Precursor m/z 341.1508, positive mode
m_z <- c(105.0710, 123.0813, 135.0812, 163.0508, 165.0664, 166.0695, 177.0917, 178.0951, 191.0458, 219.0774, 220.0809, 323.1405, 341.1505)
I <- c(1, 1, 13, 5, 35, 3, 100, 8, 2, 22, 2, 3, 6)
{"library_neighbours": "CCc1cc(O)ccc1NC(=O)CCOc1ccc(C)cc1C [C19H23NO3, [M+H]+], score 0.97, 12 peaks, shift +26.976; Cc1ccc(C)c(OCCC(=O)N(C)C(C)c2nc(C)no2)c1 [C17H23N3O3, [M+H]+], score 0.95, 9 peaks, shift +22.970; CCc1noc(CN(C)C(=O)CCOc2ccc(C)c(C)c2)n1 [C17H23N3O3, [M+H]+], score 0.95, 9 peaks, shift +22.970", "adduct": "[M+H]+", "neutral_mass": "340.1423", "formula": "C19H20N2O4", "fragments": "219.0774 C11H11N2O3+; 177.0917 C11H13O2+; 165.0664 C8H9N2O2+; 163.0508 C8H7N2O2+; 135.0812 C9H11O+", "groups": "amide, benzene ring", "smiles": "O=c1oc2cc(NC(=O)CCOc3cccc(C)c3C)ccc2n1C", "name": "3-(2,3-dimethylphenoxy)-N-(3-methyl-2-oxo-2,3-dihydro-1,3-benzoxazol-6-yl)propanamide", "instrument": "Bruker timsTOF Pro 2", "collision_energy": "20 eV", "ccs": "191.3"}
